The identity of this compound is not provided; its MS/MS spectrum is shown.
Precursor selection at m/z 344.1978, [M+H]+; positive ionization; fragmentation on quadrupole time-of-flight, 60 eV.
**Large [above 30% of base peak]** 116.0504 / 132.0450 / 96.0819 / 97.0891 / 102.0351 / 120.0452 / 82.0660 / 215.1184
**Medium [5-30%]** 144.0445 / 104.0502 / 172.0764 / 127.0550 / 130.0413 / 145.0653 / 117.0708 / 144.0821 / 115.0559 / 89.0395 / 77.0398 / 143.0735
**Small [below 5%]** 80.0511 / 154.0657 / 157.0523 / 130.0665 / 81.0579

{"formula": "C19H25N3O3", "smiles": "N#Cc1ccc(OC2CCN(CC(=O)NCC3CCCO3)CC2)cc1"}
